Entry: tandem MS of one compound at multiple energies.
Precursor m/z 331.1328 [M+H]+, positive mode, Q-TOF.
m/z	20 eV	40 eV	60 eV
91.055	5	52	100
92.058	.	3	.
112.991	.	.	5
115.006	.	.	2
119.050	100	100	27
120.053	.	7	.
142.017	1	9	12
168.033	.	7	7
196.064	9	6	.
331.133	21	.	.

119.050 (C8H7O+) is most intense at low collision energy but is overtaken by 91.055 (C7H7+) at high collision energy.
Determine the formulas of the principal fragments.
142.017 C5H5ClN3+; 119.050 C8H7O+; 91.055 C7H7+
Molecular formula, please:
C17H19ClN4O
Tentative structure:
c1(C)ccccc1C(=O)NC1CCN(c2ncc(Cl)cn2)CC1
